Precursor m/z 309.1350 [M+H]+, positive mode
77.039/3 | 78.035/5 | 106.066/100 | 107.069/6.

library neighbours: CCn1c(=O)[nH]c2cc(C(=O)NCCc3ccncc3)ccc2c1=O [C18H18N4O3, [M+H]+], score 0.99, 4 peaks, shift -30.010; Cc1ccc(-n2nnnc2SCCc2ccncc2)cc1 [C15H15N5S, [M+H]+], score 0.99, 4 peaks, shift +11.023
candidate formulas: C17H16N4O2 (+1.3 ppm), C14H17FN4O3 (-2.4 ppm), C9H20N6O4S (+3.4 ppm), C14H20N4O2S (-9.6 ppm), C8H19F3N4O5 (-9.8 ppm); 35 CHNOPSFCl formulas within 10 ppm
formula: C17H16N4O2
smiles: c1cncc(CCOC(=O)c2ccc(-n3cncn3)c(C)c2)c1
instrument: Bruker timsTOF Pro 2
collision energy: 40 eV
ccs: 172.8
